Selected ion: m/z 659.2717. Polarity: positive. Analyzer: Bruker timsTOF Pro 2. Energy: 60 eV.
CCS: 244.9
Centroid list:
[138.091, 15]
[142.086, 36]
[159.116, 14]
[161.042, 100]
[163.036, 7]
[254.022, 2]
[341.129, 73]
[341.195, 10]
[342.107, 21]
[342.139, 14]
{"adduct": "[2M+Na]+", "precursor_ion": "C34H44N4NaO4S2+", "fragments": "161.042 C10H9S+; 142.086 C7H12NO2+; 138.091 C8H12NO+", "formula": "C17H22N2O2S", "rdbe": "8", "groups": "alcohol; urea; benzene ring; piperidine; thiophene", "smiles": "CC(NC(=O)N1CCCC(CO)C1)c1csc2ccccc12"}
